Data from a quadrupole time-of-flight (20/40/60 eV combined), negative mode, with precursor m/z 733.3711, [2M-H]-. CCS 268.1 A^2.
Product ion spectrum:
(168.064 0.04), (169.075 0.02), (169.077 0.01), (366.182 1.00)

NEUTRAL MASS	367.1896
FORMULA	C21H25N3O3
FRAGMENTS	366.182 C21H24N3O3-
RDBE	11
NAME	4-[2-(pyrrolidin-1-yl)quinoline-3-amido]cyclohexane-1-carboxylic acid
SMILES	O=C(NC1CCC(C(=O)O)CC1)c1cc2ccccc2nc1N1CCCC1
